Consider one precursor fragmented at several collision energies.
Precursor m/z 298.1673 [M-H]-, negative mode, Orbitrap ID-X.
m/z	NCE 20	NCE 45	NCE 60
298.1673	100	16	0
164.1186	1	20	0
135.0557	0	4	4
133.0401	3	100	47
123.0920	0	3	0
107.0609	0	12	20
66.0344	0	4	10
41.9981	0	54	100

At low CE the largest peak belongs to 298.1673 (C16H20N5O-); by high CE, 41.9981 (CNO-) is largest.
Composition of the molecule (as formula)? C16H21N5O. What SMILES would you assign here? Cc1cc(NC(=O)N2CCC(Cc3cnn(C)c3)C2)ccn1.
